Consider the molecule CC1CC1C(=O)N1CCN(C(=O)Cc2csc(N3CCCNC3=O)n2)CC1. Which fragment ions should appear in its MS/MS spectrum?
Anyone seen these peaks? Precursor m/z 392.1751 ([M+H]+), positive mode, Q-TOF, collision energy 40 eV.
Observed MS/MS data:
{"mz": [196.054, 224.049, 310.134, 87.092, 83.049, 278.096, 168.059, 306.091], "int": [100, 90, 45, 29, 24, 16, 12, 9]}
